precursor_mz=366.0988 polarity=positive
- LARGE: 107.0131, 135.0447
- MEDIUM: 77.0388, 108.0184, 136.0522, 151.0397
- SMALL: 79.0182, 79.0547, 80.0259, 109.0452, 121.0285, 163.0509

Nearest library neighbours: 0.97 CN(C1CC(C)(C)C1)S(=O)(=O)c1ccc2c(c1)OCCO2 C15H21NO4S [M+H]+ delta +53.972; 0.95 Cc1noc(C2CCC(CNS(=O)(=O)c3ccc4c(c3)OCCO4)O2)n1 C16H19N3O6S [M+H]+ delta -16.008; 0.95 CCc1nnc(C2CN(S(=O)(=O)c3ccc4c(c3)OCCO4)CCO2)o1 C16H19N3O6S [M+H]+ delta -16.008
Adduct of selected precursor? [M+H]+
What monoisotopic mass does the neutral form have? 365.0909
Formula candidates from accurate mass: C15H18F3NO4S (+1.8 ppm), C16H14F3N5S (-1.9 ppm), C10H21F2N3O5S2 (+6.7 ppm); 114 CHNOPSFCl formulas within 10 ppm
Molecular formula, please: C15H18F3NO4S
What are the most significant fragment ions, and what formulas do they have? 136.0522 C8H8O2+; 107.0131 C6H3O2+; 80.0259 C5H4O+; 79.0182 C5H3O+; 77.0388 C6H5+
Do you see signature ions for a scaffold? 77.0388 = phenyl
What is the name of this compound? N-[4-(trifluoromethyl)cyclohexyl]-2,3-dihydro-1,4-benzodioxine-6-sulfonamide
SMILES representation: O=S(=O)(NC1CCC(C(F)(F)F)CC1)c1ccc2c(c1)OCCO2
Instrument: Bruker timsTOF Pro 2
Collision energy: 60 eV
Collision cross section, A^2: 179.3
